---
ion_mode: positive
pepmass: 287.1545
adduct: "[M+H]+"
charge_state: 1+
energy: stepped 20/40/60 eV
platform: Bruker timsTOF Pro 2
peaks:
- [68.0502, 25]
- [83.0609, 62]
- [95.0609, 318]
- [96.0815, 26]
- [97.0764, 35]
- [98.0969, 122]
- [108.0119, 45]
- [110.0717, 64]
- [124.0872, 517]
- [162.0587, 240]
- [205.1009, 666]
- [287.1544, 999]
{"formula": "C12H22N4O2S", "smiles": "CN(Cc1cnn(C)c1)S(=O)(=O)N1CCCCCC1"}
